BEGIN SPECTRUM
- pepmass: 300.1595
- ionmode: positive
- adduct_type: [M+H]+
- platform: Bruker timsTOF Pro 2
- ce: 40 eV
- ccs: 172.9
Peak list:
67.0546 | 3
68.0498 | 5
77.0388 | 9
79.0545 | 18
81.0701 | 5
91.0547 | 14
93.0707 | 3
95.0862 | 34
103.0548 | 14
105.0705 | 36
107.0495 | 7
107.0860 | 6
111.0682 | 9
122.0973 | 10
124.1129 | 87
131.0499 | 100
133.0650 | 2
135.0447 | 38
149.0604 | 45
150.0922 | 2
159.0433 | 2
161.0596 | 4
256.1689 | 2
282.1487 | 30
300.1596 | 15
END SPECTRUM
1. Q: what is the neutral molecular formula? C18H21NO3
2. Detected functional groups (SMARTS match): carboxylic acid, amide, benzene ring, pyrrolidine
3. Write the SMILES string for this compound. O=C(O)c1ccc(CCC(=O)N2CC3CC=CCC3C2)cc1
